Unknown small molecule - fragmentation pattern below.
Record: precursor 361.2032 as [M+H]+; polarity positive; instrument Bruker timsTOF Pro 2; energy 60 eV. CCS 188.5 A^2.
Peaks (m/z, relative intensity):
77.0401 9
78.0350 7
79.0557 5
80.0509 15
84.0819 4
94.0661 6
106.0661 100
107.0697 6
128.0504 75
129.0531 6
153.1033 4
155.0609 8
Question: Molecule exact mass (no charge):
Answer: 360.1950
Question: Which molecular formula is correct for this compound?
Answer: C22H24N4O
Question: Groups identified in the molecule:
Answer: amide; tertiary amine; benzene ring; pyridine; piperidine
Question: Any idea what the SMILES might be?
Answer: CC(c1ccncc1)N1CCC(NC(=O)c2nccc3ccccc23)CC1
